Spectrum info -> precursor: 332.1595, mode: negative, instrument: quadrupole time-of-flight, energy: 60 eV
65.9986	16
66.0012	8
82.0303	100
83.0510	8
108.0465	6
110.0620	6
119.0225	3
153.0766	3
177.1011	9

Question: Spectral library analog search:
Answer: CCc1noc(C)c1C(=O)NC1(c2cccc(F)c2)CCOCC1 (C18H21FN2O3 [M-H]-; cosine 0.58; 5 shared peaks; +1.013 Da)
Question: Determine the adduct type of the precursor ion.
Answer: [M-H]-
Question: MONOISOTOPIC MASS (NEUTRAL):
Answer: 333.1664
Question: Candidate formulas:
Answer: C17H26ClF2NO (-1.0 ppm), C15H22F3N3O2 (+1.1 ppm), C9H24FN5O7 (+2.4 ppm), C21H20FN3 (+8.0 ppm), C12H26F3N3O2S (-9.0 ppm); 34 CHNOPSFCl formulas within 10 ppm
Question: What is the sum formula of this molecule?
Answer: C15H22F3N3O2
Question: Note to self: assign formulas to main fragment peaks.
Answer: 83.0510 C5H7O-; 82.0303 C4H4NO-
Question: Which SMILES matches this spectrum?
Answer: CCc1noc(C)c1C(=O)NCC1CCN(CC(F)(F)F)CC1
